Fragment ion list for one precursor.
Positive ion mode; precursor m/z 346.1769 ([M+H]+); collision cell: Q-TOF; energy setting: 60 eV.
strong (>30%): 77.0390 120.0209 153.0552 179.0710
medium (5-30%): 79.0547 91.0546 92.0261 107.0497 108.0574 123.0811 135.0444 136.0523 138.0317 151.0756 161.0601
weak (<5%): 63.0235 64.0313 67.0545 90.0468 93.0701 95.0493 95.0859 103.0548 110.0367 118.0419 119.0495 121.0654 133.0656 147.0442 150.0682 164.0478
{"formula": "C18H23N3O4", "name": "2-[(4R)-4-methoxy-1-[(8-methoxy-2,3-dihydro-1,4-benzodioxin-6-yl)methyl]pyrrolidin-2-yl]-1H-imidazole", "smiles": "COc1cc(CN2CC(OC)CC2c2ncc[nH]2)cc2c1OCCO2"}
